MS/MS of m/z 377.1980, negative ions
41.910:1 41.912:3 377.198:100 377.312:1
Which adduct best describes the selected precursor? [M-H]-. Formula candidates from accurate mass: C18H31FO7 (-0.3 ppm), C19H30ClF3N2 (+0.8 ppm), C19H32F2O3S (+3.3 ppm), C19H27FN4O3 (-3.8 ppm); 25 CHNOPSFCl formulas within 5 ppm. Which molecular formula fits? C19H27FN4O3. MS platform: Orbitrap ID-X. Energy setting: NCE 20.
